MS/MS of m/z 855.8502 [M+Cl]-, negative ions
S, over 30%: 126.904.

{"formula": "C19H26I3N3O9", "rdbe": "7", "class": "Anilides", "groups": "amide; alcohol; benzene ring", "smiles": "CC(=O)N(CC(O)CO)c1c(I)c(C(=O)NCC(O)CO)c(I)c(C(=O)NCC(O)CO)c1I", "name": "iohexol", "instrument": "Orbitrap ID-X", "collision_energy": "stepped or merged NCE 20/30/60"}
